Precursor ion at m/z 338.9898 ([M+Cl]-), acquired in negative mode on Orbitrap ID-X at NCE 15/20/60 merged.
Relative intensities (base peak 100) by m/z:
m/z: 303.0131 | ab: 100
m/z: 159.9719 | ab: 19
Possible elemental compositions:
C12H14Cl2N2OS (0.0 ppm), C9H17ClO5S2 (-0.6 ppm), C10H7ClF6N2 (+0.7 ppm), C9H13N4O2PS2 (-4.5 ppm); 38 CHNOPSFCl formulas within 5 ppm
Candidate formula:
C12H14Cl2N2OS
Give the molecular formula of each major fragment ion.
303.0131 C12H13Cl2N2OS-; 159.9719 C6H4Cl2N-
Any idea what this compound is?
N-(3,4-dichlorophenyl)-N'-(tetrahydro-2-furanylmethyl)thiourea
Deduced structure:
S=C(NCC1CCCO1)Nc1ccc(Cl)c(Cl)c1
